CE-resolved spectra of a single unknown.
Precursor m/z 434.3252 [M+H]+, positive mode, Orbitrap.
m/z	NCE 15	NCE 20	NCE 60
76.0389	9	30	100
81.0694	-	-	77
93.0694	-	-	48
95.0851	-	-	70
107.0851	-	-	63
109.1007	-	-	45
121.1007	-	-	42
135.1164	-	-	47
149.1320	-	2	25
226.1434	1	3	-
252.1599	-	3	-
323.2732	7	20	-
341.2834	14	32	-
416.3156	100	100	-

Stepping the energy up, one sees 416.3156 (C26H42NO3+) lose its lead to 76.0389 (C2H6NO2+).
Q: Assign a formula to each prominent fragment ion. 416.3156 C26H42NO3+, 341.2834 C24H37O+, 323.2732 C24H35+, 149.1320 C11H17+, 135.1164 C10H15+, 121.1007 C9H13+, 109.1007 C8H13+, 107.0851 C8H11+. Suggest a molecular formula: C26H43NO4. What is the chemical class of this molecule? Lipids and lipid-like molecules / Steroids and steroid derivatives. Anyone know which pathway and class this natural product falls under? Terpenoids / Steroids / Cholane steroids. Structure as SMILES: CC(CCC(=O)NCC(=O)O)C1CCC2C3CCC4CC(O)CCC4(C)C3CCC12C. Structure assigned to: Glycolithocholic acid. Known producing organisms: Homo sapiens.
